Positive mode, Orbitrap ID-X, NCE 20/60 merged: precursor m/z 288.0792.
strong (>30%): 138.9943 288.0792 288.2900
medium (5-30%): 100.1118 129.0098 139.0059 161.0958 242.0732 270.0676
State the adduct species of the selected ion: [M+H]+. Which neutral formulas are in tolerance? C16H14ClNO2 (+2.1 ppm), C14H13N3O2S (-3.2 ppm), C12H7F2N7 (-4.1 ppm), C8H18ClN3O4S (+4.4 ppm); 18 CHNOPSFCl formulas within 5 ppm. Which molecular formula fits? C16H14ClNO2. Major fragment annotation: 270.0676 C16H13ClNO+, 242.0732 C15H13ClN+, 138.9943 C7H4ClO+. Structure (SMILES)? CC(=CC(=O)c1ccc(Cl)cc1)Nc1cccc(O)c1. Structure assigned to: SMER18.
